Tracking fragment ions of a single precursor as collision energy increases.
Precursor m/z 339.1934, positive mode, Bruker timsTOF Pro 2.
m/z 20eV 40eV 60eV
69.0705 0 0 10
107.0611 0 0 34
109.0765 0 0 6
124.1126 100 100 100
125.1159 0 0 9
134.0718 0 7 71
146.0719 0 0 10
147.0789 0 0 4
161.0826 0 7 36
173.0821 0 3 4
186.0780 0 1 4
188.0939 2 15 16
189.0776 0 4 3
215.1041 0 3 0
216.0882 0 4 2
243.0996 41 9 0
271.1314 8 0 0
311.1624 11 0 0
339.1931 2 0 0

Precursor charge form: [M+H]+. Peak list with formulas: 311.1624 C16H19N6O+, 243.0996 C11H11N6O+, 188.0939 C9H10N5+, 146.0719 C8H8N3+, 134.0718 C7H8N3+, 124.1126 C8H14N+, 69.0705 C5H9+. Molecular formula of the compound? C18H22N6O. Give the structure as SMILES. Cc1cc(C)n2ncc(-c3noc(C4CCN4C4CCCC4)n3)c2n1.
